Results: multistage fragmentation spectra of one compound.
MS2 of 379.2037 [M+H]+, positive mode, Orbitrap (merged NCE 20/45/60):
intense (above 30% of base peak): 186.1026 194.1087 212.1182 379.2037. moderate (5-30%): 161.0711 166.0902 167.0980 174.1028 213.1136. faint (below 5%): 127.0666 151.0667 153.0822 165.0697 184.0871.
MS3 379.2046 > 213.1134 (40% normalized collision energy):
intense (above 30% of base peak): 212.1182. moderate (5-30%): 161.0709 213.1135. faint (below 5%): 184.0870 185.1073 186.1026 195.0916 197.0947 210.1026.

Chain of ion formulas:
C21H24FN6+ -(C9H11FN2)-> C12H13N4+
Which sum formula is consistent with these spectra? C21H23FN6. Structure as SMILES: Cc1nc(C2CC2)nc(N2CCN(c3nc4c(cc3C#N)CCC4)CC2)c1F.
